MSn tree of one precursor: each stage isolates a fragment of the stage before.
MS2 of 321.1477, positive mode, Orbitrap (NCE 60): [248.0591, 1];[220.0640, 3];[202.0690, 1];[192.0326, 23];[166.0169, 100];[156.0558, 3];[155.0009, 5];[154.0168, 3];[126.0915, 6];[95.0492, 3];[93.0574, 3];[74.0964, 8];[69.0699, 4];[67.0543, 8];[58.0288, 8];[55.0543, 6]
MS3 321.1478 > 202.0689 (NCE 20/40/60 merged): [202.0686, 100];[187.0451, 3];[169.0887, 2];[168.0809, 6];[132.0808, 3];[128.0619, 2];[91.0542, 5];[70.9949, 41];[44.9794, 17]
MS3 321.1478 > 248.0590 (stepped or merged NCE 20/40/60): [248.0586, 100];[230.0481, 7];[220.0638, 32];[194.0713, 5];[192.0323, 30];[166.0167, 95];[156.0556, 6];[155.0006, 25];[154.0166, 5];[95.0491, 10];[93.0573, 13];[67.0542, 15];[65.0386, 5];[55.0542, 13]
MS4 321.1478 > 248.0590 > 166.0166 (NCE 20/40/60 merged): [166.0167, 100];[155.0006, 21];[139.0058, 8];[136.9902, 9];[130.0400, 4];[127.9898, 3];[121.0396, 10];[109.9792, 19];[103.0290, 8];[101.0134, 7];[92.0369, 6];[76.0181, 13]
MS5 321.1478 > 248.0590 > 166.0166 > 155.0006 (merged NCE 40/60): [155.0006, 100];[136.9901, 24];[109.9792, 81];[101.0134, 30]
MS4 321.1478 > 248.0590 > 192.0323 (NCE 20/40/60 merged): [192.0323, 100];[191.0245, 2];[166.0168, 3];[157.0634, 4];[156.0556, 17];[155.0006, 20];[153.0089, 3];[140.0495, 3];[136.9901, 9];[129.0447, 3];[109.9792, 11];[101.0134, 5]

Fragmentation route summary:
C16H22ClN4O+ -(C4H11N)-> C12H11ClN3O+ -(C5H6O)-> C7H5ClN3+
C16H22ClN4O+ -(C4H11N)-> C12H11ClN3O+ -(C3H4O)-> C9H7ClN3+
ADDUCT	[M+H]+
FORMULA	C16H21ClN4O
SMILES	CC(C)N(C)C(=O)C1CCN(c2ncc(C#N)cc2Cl)CC1
